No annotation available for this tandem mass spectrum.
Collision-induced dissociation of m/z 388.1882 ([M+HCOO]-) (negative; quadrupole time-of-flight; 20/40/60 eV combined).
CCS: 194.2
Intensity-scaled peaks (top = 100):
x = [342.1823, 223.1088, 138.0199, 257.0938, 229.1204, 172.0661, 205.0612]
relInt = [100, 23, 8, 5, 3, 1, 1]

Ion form [M+HCOO]-; neutral M computed as 388.1882 - 44.9982 = 343.1900.
Taking C19H25N3O3 from the 38 candidates at 10 ppm (+1.2 ppm error, RDBE 9).
Top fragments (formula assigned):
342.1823 C19H24N3O3-, loss of formic acid from the adduct (CH2O2)
257.0938 C14H13N2O3-, loss of C6H13NO2
223.1088 C11H15N2O3-, loss of C9H11NO2
138.0199 C6H4NO3-, loss of C14H22N2O2
For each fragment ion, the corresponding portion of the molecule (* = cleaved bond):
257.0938 *C(=O)CNC(=O)C1CC(=O)N(Cc2ccccc2)C1
223.1088 *C(=O)CC(*)C(=O)NCC(=O)N1CCCCC1
The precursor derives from 1-benzyl-5-oxo-N-[2-oxo-2-(piperidin-1-yl)ethyl]pyrrolidine-3-carboxamide (C19H25N3O3), SMILES O=C(NCC(=O)N1CCCCC1)C1CC(=O)N(Cc2ccccc2)C1.
